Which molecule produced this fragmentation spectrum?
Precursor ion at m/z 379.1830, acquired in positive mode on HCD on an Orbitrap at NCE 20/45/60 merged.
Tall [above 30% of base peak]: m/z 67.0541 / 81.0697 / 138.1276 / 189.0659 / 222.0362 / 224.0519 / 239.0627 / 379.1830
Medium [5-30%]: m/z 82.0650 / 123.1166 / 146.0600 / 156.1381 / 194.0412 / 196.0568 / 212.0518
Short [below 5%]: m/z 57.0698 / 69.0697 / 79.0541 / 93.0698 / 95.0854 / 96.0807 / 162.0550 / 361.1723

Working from [M+H]+: M = 379.1830 - 1.0073 = 378.1757 Da.
The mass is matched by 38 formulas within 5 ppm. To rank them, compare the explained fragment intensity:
C20H24F2N2O3 +0.6 ppm, 100%
C11H26F3N6O3P +0.3 ppm, 98%
C13H24F2N8OS -1.2 ppm, 98%
C15H22N8O4 -1.8 ppm, 96%
Fragment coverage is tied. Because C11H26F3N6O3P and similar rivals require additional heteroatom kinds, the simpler C20H24F2N2O3 is chosen (+0.6 ppm; RDBE 9).
The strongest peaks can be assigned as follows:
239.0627 C11H9F2N2O2+, loss of C9H16O
224.0519 C11H8F2NO2+, loss of C9H17NO
222.0362 C11H6F2NO2+, loss of C9H19NO
189.0659 C10H9N2O2+, loss of C10H16F2O
81.0697 C6H9+, loss of C14H16F2N2O3
What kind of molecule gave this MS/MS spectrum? Quinolines and derivatives / Quinoline carboxamides
Solution: HPGDS inhibitor 2 (C20H24F2N2O3), SMILES CC(C)(O)C1CCC(NC(=O)c2cnc3cc(OC(F)F)ccc3c2)CC1.
